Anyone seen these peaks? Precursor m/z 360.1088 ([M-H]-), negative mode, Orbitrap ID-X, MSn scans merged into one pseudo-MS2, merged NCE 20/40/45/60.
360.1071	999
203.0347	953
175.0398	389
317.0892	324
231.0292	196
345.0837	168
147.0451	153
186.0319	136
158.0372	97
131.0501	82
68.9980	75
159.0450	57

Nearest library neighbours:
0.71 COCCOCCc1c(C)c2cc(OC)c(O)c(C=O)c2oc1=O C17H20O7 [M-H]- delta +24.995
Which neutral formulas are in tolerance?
C18H19NO7 (-0.2 ppm), C19H23NO2S2 (-2.6 ppm), C11H22ClF2N5O2S (+2.8 ppm); 46 CHNOPSFCl formulas within 5 ppm
Neutral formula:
C18H19NO7
Annotate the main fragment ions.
345.0837 C17H15NO7-, 317.0892 C16H15NO6-, 231.0292 C12H7O5-, 203.0347 C11H7O4-, 175.0398 C10H7O3-
Q: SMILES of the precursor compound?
COc1cc2c(C)c(CC(=O)N3CCOCC3)c(=O)oc2c(C=O)c1O
